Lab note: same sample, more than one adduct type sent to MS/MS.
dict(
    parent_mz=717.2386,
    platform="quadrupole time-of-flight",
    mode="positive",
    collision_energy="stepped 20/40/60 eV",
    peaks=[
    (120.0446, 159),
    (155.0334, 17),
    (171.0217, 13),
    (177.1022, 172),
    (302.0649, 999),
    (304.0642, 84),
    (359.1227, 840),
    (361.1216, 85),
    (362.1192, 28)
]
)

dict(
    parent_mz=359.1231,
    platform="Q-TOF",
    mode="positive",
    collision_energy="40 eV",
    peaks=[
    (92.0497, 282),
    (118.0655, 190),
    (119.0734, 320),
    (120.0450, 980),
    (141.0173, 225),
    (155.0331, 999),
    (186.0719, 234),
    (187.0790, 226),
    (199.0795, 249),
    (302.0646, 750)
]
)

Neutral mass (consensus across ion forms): 358.1157 from 717.2386 as [2M+H]+; 358.1158 from 359.1231 as [M+H]+
- Which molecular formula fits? C19H19FN2O2S
- Fragment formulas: from the [2M+H]+ precursor, 359.1227 C19H20FN2O2S+; 302.0649 C16H13FNO2S+; 177.1022 C10H13N2O+; 120.0446 C7H6NO+
- SMILES: C1CC1NC(=O)c1cccc(NC(=O)CCSc2ccccc2F)c1
